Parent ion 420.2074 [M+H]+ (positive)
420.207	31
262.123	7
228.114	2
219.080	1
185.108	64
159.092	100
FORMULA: C20H29N5O3S
PRECURSOR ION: C20H30N5O3S+
FRAGMENTS: 185.108 C12H13N2+, 159.092 C10H11N2+
GROUPS: sulfonamide, urea, benzene ring, piperidine, pyrazole
SMILES: CCS(=O)(=O)N1CCC(NC(=O)NC(C)c2cnn(-c3ccccc3)c2C)CC1
INSTRUMENT: Bruker timsTOF Pro 2
COLLISION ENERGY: 20 eV
CCS: 193.9
